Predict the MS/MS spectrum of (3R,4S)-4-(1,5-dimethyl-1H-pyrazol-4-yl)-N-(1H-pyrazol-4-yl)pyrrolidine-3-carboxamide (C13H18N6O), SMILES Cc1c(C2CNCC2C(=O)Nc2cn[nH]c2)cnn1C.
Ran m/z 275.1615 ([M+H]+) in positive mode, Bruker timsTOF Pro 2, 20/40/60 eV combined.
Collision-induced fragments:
94.066	6
109.077	100
121.077	16
123.093	18
135.092	21
138.103	24
150.103	46
163.087	31
192.114	100
246.135	67
257.151	8
275.162	87
